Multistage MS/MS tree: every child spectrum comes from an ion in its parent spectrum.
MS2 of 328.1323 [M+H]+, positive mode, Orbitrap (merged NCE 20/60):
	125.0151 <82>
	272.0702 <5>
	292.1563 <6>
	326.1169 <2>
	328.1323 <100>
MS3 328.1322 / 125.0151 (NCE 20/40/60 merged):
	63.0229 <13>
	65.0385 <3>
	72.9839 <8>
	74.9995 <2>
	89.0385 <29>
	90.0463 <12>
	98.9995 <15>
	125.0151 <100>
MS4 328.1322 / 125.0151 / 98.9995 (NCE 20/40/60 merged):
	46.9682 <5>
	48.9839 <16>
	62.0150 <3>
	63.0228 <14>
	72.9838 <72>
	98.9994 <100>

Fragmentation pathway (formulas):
C17H19ClN5+, minus C10H13N5 gives C7H6Cl+, minus C2H2 gives C5H4Cl+
{"formula": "C17H18ClN5", "name": "1-(4-chlorobenzyl)-4-(1-piperidinyl)-1H-pyrazolo[3,4-d]pyrimidine", "smiles": "Clc1ccc(Cn2ncc3c(N4CCCCC4)ncnc32)cc1"}
